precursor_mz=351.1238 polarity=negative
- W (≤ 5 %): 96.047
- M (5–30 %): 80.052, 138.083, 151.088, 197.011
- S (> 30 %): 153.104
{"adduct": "[M-H]-", "candidate_formulas": "C12H22FN4O5P (-0.3 ppm), C16H21ClN4O3 (+2.4 ppm), C10H23ClF2N4O5 (-4.1 ppm), C12H25N4O4PS (-6.6 ppm), C10H20N6O8 (-9.0 ppm); 85 CHNOPSFCl formulas within 10 ppm", "formula": "C16H21ClN4O3", "fragments": "197.011 C8H6ClN2O2-, 153.104 C8H13N2O-, 151.088 C8H11N2O-, 96.047 C5H6NO-, 80.052 C5H6N-", "smiles": "COc1ncc(CNC(=O)N2CCCC3C(=O)N(C)CC32)cc1Cl", "instrument": "Bruker timsTOF Pro 2", "collision_energy": "40 eV", "ccs": "188.7"}
